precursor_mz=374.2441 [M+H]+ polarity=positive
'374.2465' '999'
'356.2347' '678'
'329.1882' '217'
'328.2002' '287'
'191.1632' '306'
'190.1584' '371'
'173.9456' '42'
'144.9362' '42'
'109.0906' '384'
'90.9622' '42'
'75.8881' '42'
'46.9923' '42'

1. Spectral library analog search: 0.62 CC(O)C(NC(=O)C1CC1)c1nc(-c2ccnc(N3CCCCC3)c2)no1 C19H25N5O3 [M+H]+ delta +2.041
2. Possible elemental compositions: C12H33FN7O3P (+0.5 ppm), C21H31N3O3 (+0.8 ppm), C16H31F4N3O2 (+4.2 ppm), C16H29F2N7O (-9.0 ppm); 28 CHNOPSFCl formulas within 10 ppm
3. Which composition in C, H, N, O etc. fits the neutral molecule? C21H31N3O3
4. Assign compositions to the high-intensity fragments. 356.2347 C21H30N3O2+; 329.1882 C19H25N2O3+; 109.0906 C7H11N+
5. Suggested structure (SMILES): CC(=O)NC12CC3CC(C1)CC(C(=O)NCC(c1ccco1)N(C)C)(C3)C2
6. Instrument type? Bruker timsTOF Pro 2
7. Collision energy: stepped 20/40/60 eV
8. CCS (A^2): 199.7
